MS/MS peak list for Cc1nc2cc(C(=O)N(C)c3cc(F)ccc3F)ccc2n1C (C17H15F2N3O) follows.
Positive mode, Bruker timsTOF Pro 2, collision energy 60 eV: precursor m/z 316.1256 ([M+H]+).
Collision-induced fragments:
+++ (above 30% of base peak)	145.077 146.084 [C9H10N2+]
++ (5-30%)	104.050 131.061 172.088
+ (below 5%)	77.040 95.030 118.066 130.053 142.047 [C7H6F2N+] 155.019 [C7H3F2NO+] 282.104 [C16H13FN3O+]
CCS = 174.3
